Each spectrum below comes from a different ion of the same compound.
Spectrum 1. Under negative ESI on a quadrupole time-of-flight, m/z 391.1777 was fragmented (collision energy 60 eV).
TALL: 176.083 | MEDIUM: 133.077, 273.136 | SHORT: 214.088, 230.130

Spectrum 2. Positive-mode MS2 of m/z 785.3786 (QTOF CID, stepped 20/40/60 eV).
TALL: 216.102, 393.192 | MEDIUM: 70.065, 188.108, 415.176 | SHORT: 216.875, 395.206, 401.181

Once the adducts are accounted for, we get 392.1850 from 391.1777 as [M-H]-; 392.1857 from 785.3786 as [2M+H]+.
Formula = C22H24N4O3
Fragments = from the [2M+H]+ precursor, 393.192 C22H25N4O3+; 216.102 C13H14NO2+; 188.108 C12H14NO+; 70.065 C4H8N+
Smiles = O=C(Nc1cccc(N2CCNC2=O)c1)C1CCCN1C(=O)Cc1ccccc1
Name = N-[3-(2-oxoimidazolidin-1-yl)phenyl]-1-(2-phenylacetyl)pyrrolidine-2-carboxamide
